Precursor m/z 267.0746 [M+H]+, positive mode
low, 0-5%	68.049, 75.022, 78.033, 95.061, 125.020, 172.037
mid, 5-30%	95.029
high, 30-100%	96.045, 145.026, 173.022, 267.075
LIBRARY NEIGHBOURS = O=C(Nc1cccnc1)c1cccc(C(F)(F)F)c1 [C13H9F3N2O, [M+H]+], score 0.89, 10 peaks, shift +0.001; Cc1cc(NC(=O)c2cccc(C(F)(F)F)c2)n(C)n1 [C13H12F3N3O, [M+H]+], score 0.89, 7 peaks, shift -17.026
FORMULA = C13H9F3N2O
SMILES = O=C(Nc1ccncc1)c1cccc(C(F)(F)F)c1
INSTRUMENT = Bruker timsTOF Pro 2
COLLISION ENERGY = stepped 20/40/60 eV
CCS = 161.4
